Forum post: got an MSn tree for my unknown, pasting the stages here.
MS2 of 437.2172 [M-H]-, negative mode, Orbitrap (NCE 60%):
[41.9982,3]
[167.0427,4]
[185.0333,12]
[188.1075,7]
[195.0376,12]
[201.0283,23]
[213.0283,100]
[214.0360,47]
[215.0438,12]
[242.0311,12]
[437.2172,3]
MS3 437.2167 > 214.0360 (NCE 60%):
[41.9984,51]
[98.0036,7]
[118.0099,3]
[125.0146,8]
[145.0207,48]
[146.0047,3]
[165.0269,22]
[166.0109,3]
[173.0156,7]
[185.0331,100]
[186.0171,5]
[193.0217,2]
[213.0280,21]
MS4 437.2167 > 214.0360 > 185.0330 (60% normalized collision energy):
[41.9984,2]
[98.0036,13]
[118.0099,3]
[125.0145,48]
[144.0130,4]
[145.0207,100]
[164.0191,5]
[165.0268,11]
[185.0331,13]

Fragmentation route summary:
C22H28F3N4O2- -(C13H23N2O)-> C9H5F3N2O- -(CHO)-> C8H4F3N2-
What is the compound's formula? C22H29F3N4O2. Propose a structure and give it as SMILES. c1c(C(F)(F)F)ccc2c1NC(=O)CN2C(=O)C(C)N1CCCC2(CCN(C)CC2)C1.
